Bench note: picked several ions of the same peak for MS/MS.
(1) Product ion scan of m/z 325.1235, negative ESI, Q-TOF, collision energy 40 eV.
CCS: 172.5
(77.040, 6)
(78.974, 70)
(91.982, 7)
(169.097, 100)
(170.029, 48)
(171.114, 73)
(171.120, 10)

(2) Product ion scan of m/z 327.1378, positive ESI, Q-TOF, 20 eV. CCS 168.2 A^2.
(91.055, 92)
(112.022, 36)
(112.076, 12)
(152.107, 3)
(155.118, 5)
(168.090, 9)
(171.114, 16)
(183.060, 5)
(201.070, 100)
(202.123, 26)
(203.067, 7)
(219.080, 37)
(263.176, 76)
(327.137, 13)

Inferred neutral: 326.1308 from 325.1235 as [M-H]-; 326.1305 from 327.1378 as [M+H]+
Give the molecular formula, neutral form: C15H22N2O4S. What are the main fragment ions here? from the [M-H]- precursor, 171.114 C8H15N2O2-, 170.029 C7H8NO2S-, 169.097 C8H13N2O2-, 91.982 CH2NO2S-, 78.974 HNO2S-. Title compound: N-(2-hydroxyethyl)-1-phenylmethanesulfonylpiperidine-4-carboxamide. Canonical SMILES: O=C(NCCO)C1CCN(S(=O)(=O)Cc2ccccc2)CC1.
